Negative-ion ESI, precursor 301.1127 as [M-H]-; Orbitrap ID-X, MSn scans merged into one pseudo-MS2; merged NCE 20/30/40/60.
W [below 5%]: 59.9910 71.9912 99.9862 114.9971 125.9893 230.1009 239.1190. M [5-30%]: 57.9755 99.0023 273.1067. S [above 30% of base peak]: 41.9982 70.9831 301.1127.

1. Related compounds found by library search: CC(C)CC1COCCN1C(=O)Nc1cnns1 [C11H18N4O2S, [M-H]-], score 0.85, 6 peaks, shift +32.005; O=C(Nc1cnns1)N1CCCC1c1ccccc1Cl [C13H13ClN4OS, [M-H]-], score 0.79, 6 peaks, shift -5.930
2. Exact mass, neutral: 302.1201
3. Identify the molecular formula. C15H18N4OS
4. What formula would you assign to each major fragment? 41.9982 CNO-
5. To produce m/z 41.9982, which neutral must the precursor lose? C14H17N3S
6. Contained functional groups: urea; benzene ring; pyrrolidine
7. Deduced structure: Cc1ccc(C)c(C2CCCN2C(=O)Nc2cnns2)c1
